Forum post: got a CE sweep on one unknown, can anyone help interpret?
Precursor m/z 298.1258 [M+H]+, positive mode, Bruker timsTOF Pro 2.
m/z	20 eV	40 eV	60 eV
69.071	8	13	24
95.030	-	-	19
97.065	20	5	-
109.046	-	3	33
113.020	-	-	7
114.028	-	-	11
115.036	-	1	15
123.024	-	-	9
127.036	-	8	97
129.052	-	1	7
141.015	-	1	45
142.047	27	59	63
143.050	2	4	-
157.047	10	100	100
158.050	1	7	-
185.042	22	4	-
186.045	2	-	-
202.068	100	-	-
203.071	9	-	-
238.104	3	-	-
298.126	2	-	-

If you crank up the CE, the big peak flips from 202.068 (C9H10F2NO2+) to 157.047 (C8H7F2O+).
1. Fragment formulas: 202.068 C9H10F2NO2+; 185.042 C9H7F2O2+; 157.047 C8H7F2O+; 142.047 C7H6F2N+; 141.015 C7H3F2O+; 127.036 C7H5F2+; 115.036 C6H5F2+; 114.028 C6H4F2+
2. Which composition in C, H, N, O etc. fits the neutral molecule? C15H17F2NO3
3. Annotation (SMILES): c1(C(NC(=O)C2CCCC2)C(=O)OC)cc(F)ccc1F
